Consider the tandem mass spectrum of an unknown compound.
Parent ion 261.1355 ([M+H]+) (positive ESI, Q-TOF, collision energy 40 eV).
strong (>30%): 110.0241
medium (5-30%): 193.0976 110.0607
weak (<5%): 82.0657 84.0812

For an [M+H]+ ion, the uncharged species has mass 261.1355 - 1.0073 = 260.1282 Da.
Formula: C13H16N4O2, +3.5 ppm, RDBE 8 (one of 12 candidates at 10 ppm).
Assigned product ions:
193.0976 C10H13N2O2+, loss of C3H4N2
110.0607 C6H8NO+, loss of C7H9N3O
110.0241 C5H4NO2+, loss of C8H13N3
84.0812 C5H10N+, loss of C8H7N3O2
82.0657 C5H8N+, loss of C8H9N3O2
These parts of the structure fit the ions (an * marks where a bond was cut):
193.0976 *CC1CCCN1C(=O)c1cc(C)on1
110.0607 *CC1CCCN1C(*)=O
110.0241 *C(=O)c1cc(C)on1
84.0812 *CC1CCCN1*
Verdict: c1cnn(CC2CCCN2C(=O)c2cc(C)on2)c1 (formula C13H16N4O2).
